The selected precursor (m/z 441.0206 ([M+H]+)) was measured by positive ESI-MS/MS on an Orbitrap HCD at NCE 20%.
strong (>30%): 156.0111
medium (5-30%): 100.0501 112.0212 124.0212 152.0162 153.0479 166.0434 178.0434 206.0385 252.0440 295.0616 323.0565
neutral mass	440.0144
formula	C13H12N8O4S3
fragments	156.0111 C6H6NO2S+, 152.0162 C7H6NOS+, 112.0212 C5H6NS+
class	Lactams / Beta lactams
smiles	c1nnc(SCC2=C(C(=O)O)N3C(=O)C(NC(=O)Cn4cnnn4)C3SC2)s1
name	Ceftezole
